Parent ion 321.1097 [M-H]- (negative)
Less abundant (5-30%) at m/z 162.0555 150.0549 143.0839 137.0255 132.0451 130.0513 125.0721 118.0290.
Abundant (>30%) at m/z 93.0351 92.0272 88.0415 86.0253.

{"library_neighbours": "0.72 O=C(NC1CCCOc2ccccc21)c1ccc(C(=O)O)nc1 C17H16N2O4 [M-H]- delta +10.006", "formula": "C15H18N2O6", "fragments": "93.0351 C6H5O-, 88.0415 C3H6NO2-, 86.0253 C3H4NO2-", "smiles": "CNC(=O)C1CN(C(=O)c2ccc(OCC(=O)O)cc2)CCO1", "instrument": "Bruker timsTOF Pro 2", "collision_energy": "60 eV", "ccs": "168.6"}
